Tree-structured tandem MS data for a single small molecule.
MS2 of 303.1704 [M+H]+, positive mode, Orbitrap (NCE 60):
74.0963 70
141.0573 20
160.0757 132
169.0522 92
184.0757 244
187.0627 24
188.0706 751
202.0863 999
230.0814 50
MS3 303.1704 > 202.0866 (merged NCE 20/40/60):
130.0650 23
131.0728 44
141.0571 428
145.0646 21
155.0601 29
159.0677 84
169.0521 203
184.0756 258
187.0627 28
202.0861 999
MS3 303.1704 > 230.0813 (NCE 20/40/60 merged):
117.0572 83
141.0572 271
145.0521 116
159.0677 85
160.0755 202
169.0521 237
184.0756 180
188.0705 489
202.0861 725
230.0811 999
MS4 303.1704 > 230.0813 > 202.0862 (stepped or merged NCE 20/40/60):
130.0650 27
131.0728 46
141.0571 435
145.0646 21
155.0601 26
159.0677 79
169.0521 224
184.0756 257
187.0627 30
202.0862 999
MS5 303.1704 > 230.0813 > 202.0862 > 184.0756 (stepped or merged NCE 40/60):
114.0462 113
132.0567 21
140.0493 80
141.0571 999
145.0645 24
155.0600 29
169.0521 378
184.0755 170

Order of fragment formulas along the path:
C17H23N2O3+ -(C5H11NO)-> C12H12NO2+
C17H23N2O3+ -(C4H11N)-> C13H12NO3+ -(CO)-> C12H12NO2+ -(H2O)-> C12H10NO+
What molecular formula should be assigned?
C17H22N2O3
Structural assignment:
CCCN(C)C(=O)CCc1cc2cc(OC)ccc2[nH]c1=O
